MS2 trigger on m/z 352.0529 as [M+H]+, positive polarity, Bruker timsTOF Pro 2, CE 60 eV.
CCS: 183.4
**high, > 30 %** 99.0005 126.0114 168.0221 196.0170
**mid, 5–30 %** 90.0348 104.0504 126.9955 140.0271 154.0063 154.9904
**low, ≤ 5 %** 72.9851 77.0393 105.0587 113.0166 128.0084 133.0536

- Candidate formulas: C16H9F4N3S (+0.8 ppm), C15H14ClN3O3S (+3.4 ppm), C16H9N5O3S (+8.6 ppm); 122 CHNOPSFCl formulas within 10 ppm
- MolecularFormula: C15H14ClN3O3S
- Annotate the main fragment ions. 126.9955 C4H3N2OS+, 99.0005 C3H3N2S+, 90.0348 C6H4N+
- Can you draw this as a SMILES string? CC(=O)Nc1ccc(Cl)c(C(=O)Nc2nc3c(s2)COCC3)c1
- Chemical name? 2-chloro-5-acetamido-N-{4H,6H,7H-pyrano[4,3-d][1,3]thiazol-2-yl}benzamide
